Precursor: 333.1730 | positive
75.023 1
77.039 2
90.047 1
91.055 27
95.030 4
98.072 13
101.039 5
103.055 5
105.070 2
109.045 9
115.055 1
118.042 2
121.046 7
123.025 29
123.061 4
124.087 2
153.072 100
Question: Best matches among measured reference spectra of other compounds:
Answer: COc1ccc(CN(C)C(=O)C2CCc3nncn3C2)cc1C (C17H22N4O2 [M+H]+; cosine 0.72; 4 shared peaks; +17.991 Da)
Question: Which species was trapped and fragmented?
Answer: [M+H]+
Question: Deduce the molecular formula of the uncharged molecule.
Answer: C17H21FN4O2
Question: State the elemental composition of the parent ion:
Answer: C17H22FN4O2+
Question: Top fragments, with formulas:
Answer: 153.072 C9H10FO+, 121.046 C8H6F+, 109.045 C7H6F+, 101.039 C8H5+, 98.072 C4H8N3+
Question: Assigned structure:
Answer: COC(C)(C(=O)N1CC(n2nc(C)nc2C)C1)c1ccccc1F
Question: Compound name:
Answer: 1-[3-(3,5-dimethyl-1H-1,2,4-triazol-1-yl)azetidin-1-yl]-2-(2-fluorophenyl)-2-methoxypropan-1-one
Question: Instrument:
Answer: Bruker timsTOF Pro 2
Question: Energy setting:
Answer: 60 eV
Question: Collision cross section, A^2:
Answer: 180.7
